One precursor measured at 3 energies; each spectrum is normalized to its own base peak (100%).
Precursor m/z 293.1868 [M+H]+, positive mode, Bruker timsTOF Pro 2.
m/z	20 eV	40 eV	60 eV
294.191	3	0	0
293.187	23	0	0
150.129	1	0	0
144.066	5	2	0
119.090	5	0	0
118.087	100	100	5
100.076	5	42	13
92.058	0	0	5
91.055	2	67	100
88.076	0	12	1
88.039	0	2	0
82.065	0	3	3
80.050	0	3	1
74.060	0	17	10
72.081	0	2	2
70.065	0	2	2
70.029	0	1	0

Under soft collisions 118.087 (C5H12NO2+) leads; under hard collisions 91.055 (C7H7+) leads.
1. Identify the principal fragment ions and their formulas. 118.087 C5H12NO2+, 100.076 C5H10NO+, 91.055 C7H7+, 88.076 C4H10NO+, 74.060 C3H8NO+
2. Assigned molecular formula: C16H24N2O3
3. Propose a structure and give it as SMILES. CCC(CNC(=O)N1CCOC(CO)C1)c1ccccc1
